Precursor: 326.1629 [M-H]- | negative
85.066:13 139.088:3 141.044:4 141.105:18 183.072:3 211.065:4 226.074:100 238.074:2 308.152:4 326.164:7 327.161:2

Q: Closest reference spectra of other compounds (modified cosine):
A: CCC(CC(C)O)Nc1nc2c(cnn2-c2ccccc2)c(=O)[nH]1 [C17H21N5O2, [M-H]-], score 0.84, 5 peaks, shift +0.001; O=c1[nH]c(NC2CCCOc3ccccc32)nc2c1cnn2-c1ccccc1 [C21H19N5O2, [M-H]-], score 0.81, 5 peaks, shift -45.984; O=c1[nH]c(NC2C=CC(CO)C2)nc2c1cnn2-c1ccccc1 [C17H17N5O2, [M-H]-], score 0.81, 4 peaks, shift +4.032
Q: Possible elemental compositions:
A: C17H21N5O2 (+2.0 ppm), C14H25ClF3N3 (+3.9 ppm), C10H26N5O5P (+9.2 ppm); 30 CHNOPSFCl formulas within 10 ppm
Q: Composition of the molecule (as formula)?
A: C17H21N5O2
Q: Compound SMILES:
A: CC(C)C(CO)CNc1nc2c(cnn2-c2ccccc2)c(=O)[nH]1
Q: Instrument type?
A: Bruker timsTOF Pro 2
Q: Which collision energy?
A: 40 eV
Q: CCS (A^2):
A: 187.1
